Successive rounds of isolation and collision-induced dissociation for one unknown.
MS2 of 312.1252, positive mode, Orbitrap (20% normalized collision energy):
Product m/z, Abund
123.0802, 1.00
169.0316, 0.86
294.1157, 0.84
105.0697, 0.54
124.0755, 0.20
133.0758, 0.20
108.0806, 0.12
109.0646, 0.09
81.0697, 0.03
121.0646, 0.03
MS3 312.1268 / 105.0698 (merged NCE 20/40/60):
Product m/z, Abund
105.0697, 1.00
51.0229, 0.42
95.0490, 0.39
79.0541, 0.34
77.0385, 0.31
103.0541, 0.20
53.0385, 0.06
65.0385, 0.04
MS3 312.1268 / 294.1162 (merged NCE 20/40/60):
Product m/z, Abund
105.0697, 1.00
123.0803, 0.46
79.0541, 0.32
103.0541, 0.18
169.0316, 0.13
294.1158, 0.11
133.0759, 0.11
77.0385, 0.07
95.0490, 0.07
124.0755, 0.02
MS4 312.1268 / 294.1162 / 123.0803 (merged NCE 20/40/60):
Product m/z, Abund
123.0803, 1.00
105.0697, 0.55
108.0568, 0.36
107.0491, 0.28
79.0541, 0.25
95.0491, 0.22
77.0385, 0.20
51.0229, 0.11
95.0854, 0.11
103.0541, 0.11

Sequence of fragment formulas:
C15H22NO4S+, minus C7H13NO4S gives C8H9+
C15H22NO4S+, minus H2O gives C15H20NO3S+
- Adduct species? [M+H]+
- Best-fit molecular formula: C15H21NO4S
- Which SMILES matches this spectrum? Cc1ccc(C)c(S(=O)(=O)N2CCCC2CCC(=O)O)c1
